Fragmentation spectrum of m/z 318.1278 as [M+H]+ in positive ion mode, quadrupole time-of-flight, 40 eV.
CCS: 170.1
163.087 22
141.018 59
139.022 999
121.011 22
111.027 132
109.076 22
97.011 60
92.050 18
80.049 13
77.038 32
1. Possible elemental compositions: C16H19N3O2S (+2.3 ppm), C8H23N5O4S2 (+4.3 ppm), C13H23N3O2S2 (-8.3 ppm), C9H24N3O5PS (+9.8 ppm); 50 CHNOPSFCl formulas within 10 ppm
2. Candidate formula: C16H19N3O2S
3. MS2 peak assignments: 139.022 C7H7OS+; 111.027 C6H7S+; 97.011 C5H5S+; 77.038 C6H5+
4. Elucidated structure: CCc1ccsc1C(=O)NCCC(=O)NCc1ccncc1
